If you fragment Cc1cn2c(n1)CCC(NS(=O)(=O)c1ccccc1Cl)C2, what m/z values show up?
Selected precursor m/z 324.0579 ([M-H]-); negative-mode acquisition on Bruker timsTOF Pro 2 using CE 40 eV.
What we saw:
189.974: 100, 126.011: 52, 77.966: 15, 90.035: 12, 148.087: 10, 141.000: 6, 148.091: 6, 174.962: 4
